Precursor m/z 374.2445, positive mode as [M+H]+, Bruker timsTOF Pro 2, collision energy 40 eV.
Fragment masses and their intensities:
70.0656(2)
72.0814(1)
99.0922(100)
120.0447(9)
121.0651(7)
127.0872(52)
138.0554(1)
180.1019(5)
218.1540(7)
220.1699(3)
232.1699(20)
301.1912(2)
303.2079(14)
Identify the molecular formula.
C21H31N3O3
Predicted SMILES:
COc1ccc(CCC2CCN(C(=O)CN3CCN(C)C(=O)C3)CC2)cc1
